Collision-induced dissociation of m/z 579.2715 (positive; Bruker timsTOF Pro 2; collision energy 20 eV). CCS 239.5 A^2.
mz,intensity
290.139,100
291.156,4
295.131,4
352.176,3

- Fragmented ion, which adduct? [2M+H]+
- Which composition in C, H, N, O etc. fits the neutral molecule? C16H19NO4
- Note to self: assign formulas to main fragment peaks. 290.139 C16H20NO4+
